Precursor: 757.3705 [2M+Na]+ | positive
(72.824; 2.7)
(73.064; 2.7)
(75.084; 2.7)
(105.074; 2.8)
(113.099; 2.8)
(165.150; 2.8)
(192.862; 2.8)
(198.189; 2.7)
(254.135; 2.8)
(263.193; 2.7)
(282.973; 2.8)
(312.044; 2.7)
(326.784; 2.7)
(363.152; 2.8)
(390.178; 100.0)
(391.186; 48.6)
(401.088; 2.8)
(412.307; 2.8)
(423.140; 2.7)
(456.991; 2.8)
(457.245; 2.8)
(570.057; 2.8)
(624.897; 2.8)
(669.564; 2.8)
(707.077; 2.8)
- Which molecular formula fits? C21H25N3O3
- Annotation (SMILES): n1ccc(OC)cc1N1CCN(C(=O)C2CCc3ccc(OC)cc32)CC1
- MS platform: Bruker timsTOF Pro 2
- Energy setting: 20/40/60 eV combined
- Collision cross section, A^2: 274.6
